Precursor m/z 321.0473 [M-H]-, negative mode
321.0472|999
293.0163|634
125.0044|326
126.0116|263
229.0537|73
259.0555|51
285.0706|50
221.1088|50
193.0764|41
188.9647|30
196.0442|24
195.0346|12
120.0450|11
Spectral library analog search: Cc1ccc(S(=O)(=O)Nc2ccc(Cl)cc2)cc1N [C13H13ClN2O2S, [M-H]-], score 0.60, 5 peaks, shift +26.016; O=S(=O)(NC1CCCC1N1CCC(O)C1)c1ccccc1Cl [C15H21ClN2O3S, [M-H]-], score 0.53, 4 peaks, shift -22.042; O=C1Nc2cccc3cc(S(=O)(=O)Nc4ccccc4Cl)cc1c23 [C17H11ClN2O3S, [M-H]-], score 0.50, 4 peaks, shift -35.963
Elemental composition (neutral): C15H15ClN2O2S
Substructures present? aniline nitrogen; sulfonamide; benzene ring; aryl chloride
Putative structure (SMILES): O=S(=O)(Nc1cccc(Cl)c1)c1ccc2c(c1)CCCN2
Instrument: Bruker timsTOF Pro 2
CE: 40 eV
Collision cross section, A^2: 175.6
